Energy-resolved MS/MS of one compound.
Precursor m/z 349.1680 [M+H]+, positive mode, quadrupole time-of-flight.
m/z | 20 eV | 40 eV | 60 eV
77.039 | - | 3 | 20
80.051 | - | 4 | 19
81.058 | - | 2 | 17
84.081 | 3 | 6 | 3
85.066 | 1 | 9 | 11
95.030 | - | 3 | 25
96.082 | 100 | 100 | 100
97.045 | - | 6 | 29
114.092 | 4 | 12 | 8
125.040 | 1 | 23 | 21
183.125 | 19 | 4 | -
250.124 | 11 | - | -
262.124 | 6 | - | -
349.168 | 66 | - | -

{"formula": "C17H21FN4O3", "smiles": "c1ccc(F)c(OCCC(=O)N2CCCC(O)(Cn3ccnn3)C2)c1"}
